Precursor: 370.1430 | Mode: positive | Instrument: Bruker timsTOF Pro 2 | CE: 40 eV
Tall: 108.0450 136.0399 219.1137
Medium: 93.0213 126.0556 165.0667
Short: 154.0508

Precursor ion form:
[M+H]+
Give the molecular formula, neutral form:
C16H23N3O5S
Output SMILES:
COc1cccc(C(=O)N2CCCC(S(=O)(=O)N3CCOCC3)C2)n1
